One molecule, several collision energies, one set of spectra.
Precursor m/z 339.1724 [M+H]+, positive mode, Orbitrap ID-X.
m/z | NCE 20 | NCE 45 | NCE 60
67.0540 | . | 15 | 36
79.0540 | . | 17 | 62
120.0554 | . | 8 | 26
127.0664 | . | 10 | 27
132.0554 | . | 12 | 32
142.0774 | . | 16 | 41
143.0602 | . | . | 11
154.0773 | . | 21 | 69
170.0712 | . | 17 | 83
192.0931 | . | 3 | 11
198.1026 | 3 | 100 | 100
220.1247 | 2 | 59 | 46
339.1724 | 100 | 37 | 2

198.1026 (C12H12N3+) becomes the base peak at high energy, while 339.1724 (C18H20FN6+) holds that role at low energy.
- Give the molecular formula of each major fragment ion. 220.1247 C12H15FN3+; 198.1026 C12H12N3+; 192.0931 C10H11FN3+; 170.0712 C10H8N3+; 154.0773 C7H9FN3+; 143.0602 C9H7N2+; 142.0774 C6H9FN3+; 132.0554 C7H6N3+
- State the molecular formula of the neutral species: C18H19FN6
- 2D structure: CCc1ncnc(N2CCC3CN(c4ccc(C#N)cn4)CC32)c1F
